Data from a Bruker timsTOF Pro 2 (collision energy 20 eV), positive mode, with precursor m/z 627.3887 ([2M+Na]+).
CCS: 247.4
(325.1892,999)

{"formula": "C18H26N2O2", "fragments": "325.1892 C18H26N2NaO2+", "rdbe": "7"}
